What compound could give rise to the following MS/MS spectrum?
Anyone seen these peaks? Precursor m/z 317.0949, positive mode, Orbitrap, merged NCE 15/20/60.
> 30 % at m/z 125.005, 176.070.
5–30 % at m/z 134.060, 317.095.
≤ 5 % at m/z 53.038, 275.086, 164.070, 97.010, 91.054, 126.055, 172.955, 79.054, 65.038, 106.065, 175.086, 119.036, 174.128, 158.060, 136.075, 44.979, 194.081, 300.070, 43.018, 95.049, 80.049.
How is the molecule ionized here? [M+H]+. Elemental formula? C16H16N2O3S. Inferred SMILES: Cc1csc(C(=O)NCc2ccc(-c3c(C)noc3C)o2)c1.
